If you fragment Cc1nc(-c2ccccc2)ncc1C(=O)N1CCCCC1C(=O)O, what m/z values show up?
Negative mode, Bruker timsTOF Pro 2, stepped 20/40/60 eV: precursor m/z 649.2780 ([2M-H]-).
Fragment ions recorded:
[169.0768,59]
[278.1297,50]
[280.1452,434]
[324.1353,1000]
Collision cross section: 246.5
